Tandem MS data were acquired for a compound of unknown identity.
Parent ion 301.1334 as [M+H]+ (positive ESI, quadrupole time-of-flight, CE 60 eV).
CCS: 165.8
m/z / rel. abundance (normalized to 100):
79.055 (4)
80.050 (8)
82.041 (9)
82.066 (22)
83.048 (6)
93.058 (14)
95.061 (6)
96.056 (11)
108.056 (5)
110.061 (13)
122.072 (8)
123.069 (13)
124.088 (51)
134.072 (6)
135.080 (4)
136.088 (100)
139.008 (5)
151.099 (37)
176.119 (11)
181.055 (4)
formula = C12H20N4O3S
smiles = COCC1(S(=O)(=O)NCc2nnc3n2CCCC3)CC1
